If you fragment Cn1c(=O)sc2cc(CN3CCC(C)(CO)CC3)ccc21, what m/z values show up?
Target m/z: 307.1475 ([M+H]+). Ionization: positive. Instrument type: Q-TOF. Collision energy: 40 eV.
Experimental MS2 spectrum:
```text
* 149.0300   10
* 150.0377   41
* 178.0328   100
```
